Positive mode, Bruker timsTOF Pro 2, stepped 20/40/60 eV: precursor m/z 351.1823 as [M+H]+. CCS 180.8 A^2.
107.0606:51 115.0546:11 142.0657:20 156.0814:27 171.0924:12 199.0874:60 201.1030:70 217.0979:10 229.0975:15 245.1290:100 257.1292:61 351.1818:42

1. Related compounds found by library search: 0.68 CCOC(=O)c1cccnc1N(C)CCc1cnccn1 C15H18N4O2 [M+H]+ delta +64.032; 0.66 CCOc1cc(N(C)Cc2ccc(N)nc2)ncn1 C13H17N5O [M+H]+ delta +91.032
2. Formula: C20H22N4O2
3. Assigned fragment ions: 257.1292 C15H17N2O2+, 245.1290 C14H17N2O2+, 229.0975 C13H13N2O2+, 201.1030 C12H13N2O+, 199.0874 C12H11N2O+, 156.0814 C11H10N+, 142.0657 C10H8N+, 107.0606 C6H7N2+
4. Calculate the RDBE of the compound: 12
5. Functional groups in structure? ester, benzene ring, pyridine
6. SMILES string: CCOC(=O)c1c(N(C)CCc2cnccn2)nc2ccccc2c1C
